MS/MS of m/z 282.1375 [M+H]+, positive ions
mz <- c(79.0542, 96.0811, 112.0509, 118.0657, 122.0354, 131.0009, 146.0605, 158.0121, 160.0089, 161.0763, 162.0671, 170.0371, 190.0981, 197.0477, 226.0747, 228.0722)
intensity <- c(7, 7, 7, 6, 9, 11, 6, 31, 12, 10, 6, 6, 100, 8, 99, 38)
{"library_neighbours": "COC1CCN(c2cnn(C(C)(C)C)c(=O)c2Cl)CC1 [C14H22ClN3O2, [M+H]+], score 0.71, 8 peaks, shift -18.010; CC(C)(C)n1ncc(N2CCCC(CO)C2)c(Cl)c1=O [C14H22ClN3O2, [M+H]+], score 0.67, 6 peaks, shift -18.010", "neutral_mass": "281.1295", "formula": "C14H20ClN3O", "precursor_ion": "C14H21ClN3O+", "fragments": "226.0747 C10H13ClN3O+, 197.0477 C9H10ClN2O+, 190.0981 C10H12N3O+, 158.0121 C5H5ClN3O+, 131.0009 C4H4ClN2O+, 122.0354 C5H4N3O+, 96.0811 C6H10N+, 79.0542 C6H7+", "name": "2-tert-butyl-4-chloro-5-(4-methylidenepiperidin-1-yl)-2,3-dihydropyridazin-3-one", "smiles": "C=C1CCN(c2cnn(C(C)(C)C)c(=O)c2Cl)CC1", "instrument": "Bruker timsTOF Pro 2", "collision_energy": "40 eV", "ccs": "163.4"}
